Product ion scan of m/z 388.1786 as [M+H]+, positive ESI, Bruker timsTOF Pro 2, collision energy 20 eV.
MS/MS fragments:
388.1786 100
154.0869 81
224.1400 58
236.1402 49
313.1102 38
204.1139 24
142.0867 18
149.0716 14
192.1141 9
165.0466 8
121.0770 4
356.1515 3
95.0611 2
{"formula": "C19H22FN5O3", "smiles": "c1c(C2C(CNc3nc4cc(F)ccc4o3)CC(=O)N2CCOC)cnn1C"}
